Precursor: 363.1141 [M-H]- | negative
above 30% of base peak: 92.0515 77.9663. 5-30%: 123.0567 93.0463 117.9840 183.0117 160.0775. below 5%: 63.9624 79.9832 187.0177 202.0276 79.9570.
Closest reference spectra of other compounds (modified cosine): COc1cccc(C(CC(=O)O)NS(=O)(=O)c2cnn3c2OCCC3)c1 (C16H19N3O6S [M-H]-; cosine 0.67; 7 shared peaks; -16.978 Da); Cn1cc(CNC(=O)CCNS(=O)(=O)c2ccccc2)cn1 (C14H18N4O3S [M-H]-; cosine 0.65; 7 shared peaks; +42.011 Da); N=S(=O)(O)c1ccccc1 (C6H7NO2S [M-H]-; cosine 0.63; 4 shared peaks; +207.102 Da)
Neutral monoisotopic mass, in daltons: 364.1205
Formula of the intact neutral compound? C16H20N4O4S
Report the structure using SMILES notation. c1(S(=O)(=O)NC(C)(C)C(=O)Nc2ccccc2)cnn2c1OCCC2
Which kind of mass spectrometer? Bruker timsTOF Pro 2
Collision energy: 60 eV
Collision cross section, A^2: 180.1
